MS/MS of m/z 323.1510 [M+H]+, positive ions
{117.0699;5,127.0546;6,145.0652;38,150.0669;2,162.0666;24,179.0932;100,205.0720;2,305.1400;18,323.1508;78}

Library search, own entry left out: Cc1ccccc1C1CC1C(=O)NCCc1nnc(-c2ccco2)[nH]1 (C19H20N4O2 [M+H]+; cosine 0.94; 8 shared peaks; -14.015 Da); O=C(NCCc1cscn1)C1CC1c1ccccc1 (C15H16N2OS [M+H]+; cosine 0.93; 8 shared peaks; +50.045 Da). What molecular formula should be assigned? C18H18N4O2. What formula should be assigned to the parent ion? C18H19N4O2+. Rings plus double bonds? 12. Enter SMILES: O=C(NCCc1nnc(-c2ccco2)[nH]1)C1CC1c1ccccc1. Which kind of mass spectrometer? Bruker timsTOF Pro 2. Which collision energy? 20 eV. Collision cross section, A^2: 182.1.
